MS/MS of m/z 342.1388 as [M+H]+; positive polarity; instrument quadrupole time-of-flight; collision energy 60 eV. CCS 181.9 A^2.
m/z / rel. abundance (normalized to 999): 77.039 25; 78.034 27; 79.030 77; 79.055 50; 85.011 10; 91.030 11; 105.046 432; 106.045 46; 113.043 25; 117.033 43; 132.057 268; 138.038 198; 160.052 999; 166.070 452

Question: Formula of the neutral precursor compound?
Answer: C17H19N5OS
Question: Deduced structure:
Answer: Cc1nn2cccnc2c1C(=O)NCCc1nc2c(s1)CCCC2
